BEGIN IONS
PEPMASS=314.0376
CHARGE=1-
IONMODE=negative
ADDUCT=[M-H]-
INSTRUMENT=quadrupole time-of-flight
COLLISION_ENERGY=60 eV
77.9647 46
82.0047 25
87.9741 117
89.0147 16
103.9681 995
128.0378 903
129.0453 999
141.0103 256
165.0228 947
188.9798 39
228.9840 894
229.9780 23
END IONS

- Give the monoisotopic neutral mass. 315.0444
- What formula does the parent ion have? C12H13ClN3O3S-
- What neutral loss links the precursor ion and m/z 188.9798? C5H7N3O
- Neutral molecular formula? C12H14ClN3O3S
- What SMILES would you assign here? Cc1ccc(Cl)c(S(=O)(=O)Nc2nnc(C(C)C)o2)c1
